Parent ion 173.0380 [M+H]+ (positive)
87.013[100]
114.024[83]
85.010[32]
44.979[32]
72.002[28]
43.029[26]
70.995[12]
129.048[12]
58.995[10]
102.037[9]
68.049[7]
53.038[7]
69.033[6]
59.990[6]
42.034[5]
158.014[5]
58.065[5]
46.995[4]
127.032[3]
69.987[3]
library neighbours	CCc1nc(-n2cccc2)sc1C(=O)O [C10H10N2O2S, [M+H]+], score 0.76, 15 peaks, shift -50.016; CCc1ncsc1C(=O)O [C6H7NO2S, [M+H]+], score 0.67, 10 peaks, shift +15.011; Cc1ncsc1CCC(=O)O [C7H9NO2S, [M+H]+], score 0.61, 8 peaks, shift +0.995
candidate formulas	C6H8N2O2S (+0.4 ppm), C4H2F2N6 (-1.0 ppm), C5H10ClFO3 (+2.8 ppm), C4H10FO4P (+3.8 ppm)
formula	C6H8N2O2S
smiles	CCc1nc(N)sc1C(=O)O
instrument	Orbitrap ID-X
collision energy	60% (normalized)
